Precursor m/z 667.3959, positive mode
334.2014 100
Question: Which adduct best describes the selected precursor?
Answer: [2M+H]+
Question: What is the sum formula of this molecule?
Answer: C19H27NO4
Question: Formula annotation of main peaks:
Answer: 334.2014 C19H28NO4+
Question: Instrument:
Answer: Bruker timsTOF Pro 2
Question: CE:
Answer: 20 eV
Question: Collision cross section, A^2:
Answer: 272.9
